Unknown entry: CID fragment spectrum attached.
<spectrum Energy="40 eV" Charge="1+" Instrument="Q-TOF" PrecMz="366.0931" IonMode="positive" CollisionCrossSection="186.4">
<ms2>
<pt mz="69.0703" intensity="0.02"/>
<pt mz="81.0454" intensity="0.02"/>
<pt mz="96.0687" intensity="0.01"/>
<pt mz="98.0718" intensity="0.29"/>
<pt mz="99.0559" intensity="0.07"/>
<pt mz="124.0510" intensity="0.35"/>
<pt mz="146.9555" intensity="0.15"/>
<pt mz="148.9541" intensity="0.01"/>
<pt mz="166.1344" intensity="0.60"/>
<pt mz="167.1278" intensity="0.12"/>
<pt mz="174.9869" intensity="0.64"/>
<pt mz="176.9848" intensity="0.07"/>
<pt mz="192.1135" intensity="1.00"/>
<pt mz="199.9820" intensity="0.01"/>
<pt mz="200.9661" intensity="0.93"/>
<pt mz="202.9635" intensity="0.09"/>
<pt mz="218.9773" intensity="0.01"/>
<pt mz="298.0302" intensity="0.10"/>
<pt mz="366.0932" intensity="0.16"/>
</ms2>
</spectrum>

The [M+H]+ assignment implies a neutral mass of 366.0931 - 1.0073 = 365.0858 Da.
Elemental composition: C15H20BrN5O, +1.9 ppm, RDBE 8.
Taking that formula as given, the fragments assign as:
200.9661 C6H6BrN2O+, loss of C9H15N3
192.1135 C10H14N3O+, loss of C5H7BrN2
174.9869 C5H8BrN2+, loss of C10H13N3O
166.1344 C9H16N3+, loss of C6H5BrN2O
124.0510 C5H6N3O+, loss of C10H15BrN2
Assign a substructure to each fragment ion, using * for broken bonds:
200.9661 *C(=O)c1[nH]nc(CC)c1Br
192.1135 *C(=O)Nc1cc(C2CCCC2)nn1C
174.9869 *c1[nH]nc(CC)c1Br
166.1344 *Nc1cc(C2CCCC2)nn1C
Assigned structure CCc1n[nH]c(C(=O)Nc2cc(C3CCCC3)nn2C)c1Br; molecular formula C15H20BrN5O.
